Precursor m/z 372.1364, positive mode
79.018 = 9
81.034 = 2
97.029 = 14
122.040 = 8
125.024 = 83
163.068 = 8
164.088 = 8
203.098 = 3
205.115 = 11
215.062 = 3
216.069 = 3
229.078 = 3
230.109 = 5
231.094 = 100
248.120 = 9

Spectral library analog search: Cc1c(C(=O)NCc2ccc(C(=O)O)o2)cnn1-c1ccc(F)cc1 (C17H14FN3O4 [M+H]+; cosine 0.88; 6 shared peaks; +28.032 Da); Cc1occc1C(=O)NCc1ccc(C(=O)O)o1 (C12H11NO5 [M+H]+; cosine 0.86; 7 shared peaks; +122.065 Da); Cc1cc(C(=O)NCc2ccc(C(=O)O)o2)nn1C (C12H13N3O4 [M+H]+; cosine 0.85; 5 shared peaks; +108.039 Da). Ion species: [M+H]+. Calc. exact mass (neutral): 371.1281. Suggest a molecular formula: C19H18FN3O4. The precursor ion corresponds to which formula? C19H19FN3O4+. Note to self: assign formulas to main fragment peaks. 231.094 C13H12FN2O+, 205.115 C12H14FN2+, 125.024 C6H5O3+, 97.029 C5H5O2+, 79.018 C5H3O+. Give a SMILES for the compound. CC(C)c1c(C(=O)NCc2ccc(C(=O)O)o2)cnn1-c1ccc(F)cc1. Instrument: Bruker timsTOF Pro 2. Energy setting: 40 eV. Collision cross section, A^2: 188.0.
